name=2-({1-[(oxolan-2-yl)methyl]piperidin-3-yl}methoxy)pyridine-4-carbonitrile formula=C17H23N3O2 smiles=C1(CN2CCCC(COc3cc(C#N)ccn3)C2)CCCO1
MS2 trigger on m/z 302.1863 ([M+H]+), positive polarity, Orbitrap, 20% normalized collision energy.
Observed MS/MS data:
123.0551 : 53
128.1069 : 49
182.1539 : 610
302.1862 : 1000
